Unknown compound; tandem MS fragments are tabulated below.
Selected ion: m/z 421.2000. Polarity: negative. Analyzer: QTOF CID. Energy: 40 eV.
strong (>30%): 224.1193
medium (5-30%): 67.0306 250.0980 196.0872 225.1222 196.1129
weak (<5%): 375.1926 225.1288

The [M+HCOO]- assignment implies a neutral mass of 421.2000 - 44.9982 = 376.2018 Da.
We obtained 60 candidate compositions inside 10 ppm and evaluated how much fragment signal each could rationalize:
C21H24N6O +1.7 ppm, 100%
C21H32N2S2 +2.9 ppm, 91%
C19H34FO2PS +4.5 ppm, 99%
Tie-break: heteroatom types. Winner C21H24N6O (+1.7 ppm, RDBE 13); runner-up C19H34FO2PS needs more element kinds.
Key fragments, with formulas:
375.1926 C21H23N6O-, loss of formic acid from the adduct (CH2O2)
250.0980 C15H12N3O-, loss of C7H13N3O2
224.1193 C14H14N3-, loss of C8H11N3O3
196.0872 C12H10N3-, loss of C10H15N3O3
67.0306 C3H3N2-, loss of C19H22N4O3
Annotation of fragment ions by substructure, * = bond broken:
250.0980 *C(=O)CCc1c(C)nc2c3ccccc3nn2c1C
224.1193 *CCc1c(C)nc2c3ccccc3nn2c1C
196.0872 *c1c(C)nc2c3ccccc3nn2c1C
67.0306 *n1cccn1
Assigned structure Cc1nc2c3ccccc3nn2c(C)c1CCC(=O)NC(C)Cn1cccn1; molecular formula C21H24N6O.
